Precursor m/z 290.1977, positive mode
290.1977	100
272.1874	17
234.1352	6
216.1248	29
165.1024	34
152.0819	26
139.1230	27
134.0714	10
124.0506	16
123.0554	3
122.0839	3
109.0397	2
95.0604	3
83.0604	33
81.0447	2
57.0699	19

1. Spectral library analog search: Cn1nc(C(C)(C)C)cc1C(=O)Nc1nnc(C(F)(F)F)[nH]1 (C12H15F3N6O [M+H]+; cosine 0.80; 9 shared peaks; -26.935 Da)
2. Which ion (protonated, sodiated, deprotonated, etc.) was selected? [M+H]+
3. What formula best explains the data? C15H23N5O
4. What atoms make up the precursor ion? C15H24N5O+
5. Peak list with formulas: 216.1248 C11H14N5+, 165.1024 C9H13N2O+, 152.0819 C7H10N3O+, 139.1230 C8H15N2+, 83.0604 C4H7N2+
6. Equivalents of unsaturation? 7
7. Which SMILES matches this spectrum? CCc1[nH]nc(NC(=O)c2cc(C(C)(C)C)nn2C)c1C
8. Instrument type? Orbitrap ID-X
9. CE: stepped or merged NCE 20/30/45/60
